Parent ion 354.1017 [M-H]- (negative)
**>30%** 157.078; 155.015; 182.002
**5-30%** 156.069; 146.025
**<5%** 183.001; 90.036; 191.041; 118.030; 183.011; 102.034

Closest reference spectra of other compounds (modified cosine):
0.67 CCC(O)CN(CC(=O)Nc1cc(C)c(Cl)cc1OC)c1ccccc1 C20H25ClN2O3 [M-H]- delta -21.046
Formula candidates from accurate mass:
C19H18ClN3O2 (+0.6 ppm), C12H23ClFN5S2 (+6.3 ppm), C10H21ClF3N3O5 (-9.0 ppm); 85 CHNOPSFCl formulas within 10 ppm
Neutral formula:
C19H18ClN3O2
Main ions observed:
182.002 C8H5ClNO2-; 157.078 C10H9N2-; 156.069 C10H8N2-; 146.025 C8H4NO2-
Substructure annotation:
amide; methoxy; benzene ring; imidazole; aryl chloride
Compound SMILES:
COc1cc(Cl)c(C)cc1NC(=O)c1nc(-c2ccccc2)[nH]c1C
Instrument:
Bruker timsTOF Pro 2
Which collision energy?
60 eV
CCS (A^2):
189.7
